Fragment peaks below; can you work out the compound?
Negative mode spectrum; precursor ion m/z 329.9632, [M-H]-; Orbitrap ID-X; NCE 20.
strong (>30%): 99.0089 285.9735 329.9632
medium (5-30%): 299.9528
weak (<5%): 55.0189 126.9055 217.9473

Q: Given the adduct [M-H]-, what is the neutral mass? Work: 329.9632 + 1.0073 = 330.9705 Da.
Allowing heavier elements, C11H10INO3 fits at -0.2 ppm (RDBE 7).
What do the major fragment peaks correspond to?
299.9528 C10H7INO2-, loss of formaldehyde (CH2O)
285.9735 C10H9INO-, loss of carbon dioxide (CO2)
126.9055 I-, loss of C11H9NO3; iodide
99.0089 C4H3O3-, loss of C7H6IN
Structural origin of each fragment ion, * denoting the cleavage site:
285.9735 *C1CC(=O)N(c2ccc(I)cc2)C1
99.0089 *C(=O)CC(*)C(=O)O
Final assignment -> 1-(4-iodophenyl)-5-oxopyrrolidine-3-carboxylic acid, C11H10INO3, O=C(O)C1CC(=O)N(c2ccc(I)cc2)C1
